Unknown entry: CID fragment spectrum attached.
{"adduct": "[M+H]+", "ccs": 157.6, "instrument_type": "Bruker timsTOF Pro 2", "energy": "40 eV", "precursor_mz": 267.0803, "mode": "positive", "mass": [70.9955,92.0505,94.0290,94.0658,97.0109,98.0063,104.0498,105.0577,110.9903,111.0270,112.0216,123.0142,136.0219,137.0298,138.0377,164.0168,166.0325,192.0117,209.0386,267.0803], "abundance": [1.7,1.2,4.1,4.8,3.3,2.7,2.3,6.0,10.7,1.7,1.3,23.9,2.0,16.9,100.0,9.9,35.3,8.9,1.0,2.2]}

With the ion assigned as [M+H]+, the free molecule has mass 267.0803 - 1.0073 = 266.0730.
Exam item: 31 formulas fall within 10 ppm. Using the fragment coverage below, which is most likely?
C12H14N2O3S +1.9 ppm, 97%
C9H15FN2O4S -2.4 ppm, 72%
C7H15ClN6OS +5.1 ppm, 73%
In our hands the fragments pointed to C12H14N2O3S: +1.9 ppm, RDBE 7.
The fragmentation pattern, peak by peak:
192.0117 C9H6NO2S+, loss of C3H9NO
166.0325 C8H8NOS+, loss of C4H7NO2
164.0168 C8H6NOS+, loss of C4H9NO2
138.0377 C7H8NS+, loss of C5H7NO3
137.0298 C7H7NS+, loss of C5H8NO3
123.0142 C6H5NS+, loss of C6H10NO3
110.9903 C5H3OS+, loss of C7H12N2O2
Substructures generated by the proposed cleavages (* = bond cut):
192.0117 *C(=O)c1nc(-c2ccco2)sc1C
166.0325 *c1nc(-c2ccco2)sc1C
164.0168 *c1nc(-c2ccco2)sc1C
It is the C12H14N2O3S compound drawn as Cc1sc(-c2ccco2)nc1C(=O)NCCCO.
